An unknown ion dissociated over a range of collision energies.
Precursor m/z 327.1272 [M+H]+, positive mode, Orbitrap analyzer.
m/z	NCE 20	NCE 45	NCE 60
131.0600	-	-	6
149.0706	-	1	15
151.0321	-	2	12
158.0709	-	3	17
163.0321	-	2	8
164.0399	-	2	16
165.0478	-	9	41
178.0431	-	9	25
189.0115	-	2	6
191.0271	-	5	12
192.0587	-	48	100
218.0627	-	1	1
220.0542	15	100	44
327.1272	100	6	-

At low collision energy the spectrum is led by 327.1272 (C17H19N4OS+); at high energy, 192.0587 (C9H10N3S+) takes over.
Determine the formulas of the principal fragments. 220.0542 C10H10N3OS+; 192.0587 C9H10N3S+; 191.0271 C9H7N2OS+; 178.0431 C8H8N3S+; 151.0321 C7H7N2S+
Which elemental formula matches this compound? C17H18N4OS
Top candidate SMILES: CN(C)c1ccnc2sc(C(=O)NCc3ccccc3)c(N)c12
